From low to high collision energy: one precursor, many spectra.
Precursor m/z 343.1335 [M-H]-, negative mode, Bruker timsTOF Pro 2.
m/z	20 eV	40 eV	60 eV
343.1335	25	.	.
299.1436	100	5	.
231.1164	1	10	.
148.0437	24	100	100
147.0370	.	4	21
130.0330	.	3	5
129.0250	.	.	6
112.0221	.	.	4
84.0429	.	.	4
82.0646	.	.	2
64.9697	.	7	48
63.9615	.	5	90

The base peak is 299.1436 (C14H23N2O3S-) when the collision energy is low and 148.0437 (C5H10NO2S-) when it is high.
Question: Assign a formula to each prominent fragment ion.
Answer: 299.1436 C14H23N2O3S-; 231.1164 C10H19N2O2S-; 148.0437 C5H10NO2S-; 147.0370 C5H9NO2S-; 64.9697 HO2S-; 63.9615 O2S-
Question: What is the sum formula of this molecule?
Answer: C15H24N2O5S
Question: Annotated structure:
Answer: O=C(O)C1(C(=O)N2CCCC(S(=O)(=O)NC3CCCC3)C2)CC1
